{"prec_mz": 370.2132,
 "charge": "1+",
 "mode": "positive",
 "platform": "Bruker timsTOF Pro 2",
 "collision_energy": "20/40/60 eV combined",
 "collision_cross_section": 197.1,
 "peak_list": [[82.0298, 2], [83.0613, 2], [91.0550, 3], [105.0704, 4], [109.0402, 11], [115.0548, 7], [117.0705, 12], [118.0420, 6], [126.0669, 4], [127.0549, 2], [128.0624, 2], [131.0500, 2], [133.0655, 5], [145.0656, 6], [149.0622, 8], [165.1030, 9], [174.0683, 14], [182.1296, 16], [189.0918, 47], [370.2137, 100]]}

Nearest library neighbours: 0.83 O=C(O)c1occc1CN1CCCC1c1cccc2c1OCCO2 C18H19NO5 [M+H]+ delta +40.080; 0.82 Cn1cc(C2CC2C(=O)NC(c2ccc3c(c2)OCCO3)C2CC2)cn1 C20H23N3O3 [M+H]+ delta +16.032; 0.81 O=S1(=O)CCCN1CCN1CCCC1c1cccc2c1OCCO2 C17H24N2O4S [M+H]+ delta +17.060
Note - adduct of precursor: [M+H]+
Formula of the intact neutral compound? C21H27N3O3
Formula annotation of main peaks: 189.0918 C12H13O2+, 182.1296 C9H16N3O+, 174.0683 C9H8N3O+, 165.1030 C9H13N2O+, 149.0622 C9H9O2+, 117.0705 C9H9+, 115.0548 C9H7+, 109.0402 C5H5N2O+
RDBE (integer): 10
What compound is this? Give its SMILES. Cn1cc(C(=O)NC(c2ccc3c(c2)OCCO3)C2CC2)c(C(C)(C)C)n1
